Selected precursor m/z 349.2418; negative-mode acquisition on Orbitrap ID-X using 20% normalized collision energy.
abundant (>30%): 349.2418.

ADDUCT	[M-H]-
NEUTRAL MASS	350.2491
FORMULA	C18H38O4S
